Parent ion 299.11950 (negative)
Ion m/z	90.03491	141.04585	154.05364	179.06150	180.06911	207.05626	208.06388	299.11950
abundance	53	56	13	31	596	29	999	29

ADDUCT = [M-H]-
FORMULA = C20H16N2O
RDBE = 14
SMILES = c1ccc(COc2ccc(-c3nc4ccccc4[nH]3)cc2)cc1
NAME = 2-[4-(benzyloxy)phenyl]-1H-benzimidazole
INSTRUMENT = Orbitrap ID-X, MSn scans merged into one pseudo-MS2
COLLISION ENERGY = merged NCE 20/30/40/60
